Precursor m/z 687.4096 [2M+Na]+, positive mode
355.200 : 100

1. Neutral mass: 332.2100
2. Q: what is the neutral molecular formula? C19H28N2O3
3. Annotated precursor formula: C38H56N4NaO6+
4. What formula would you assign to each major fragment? 355.200 C19H28N2NaO3+
5. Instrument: Bruker timsTOF Pro 2
6. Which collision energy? 40 eV
7. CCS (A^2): 272.5
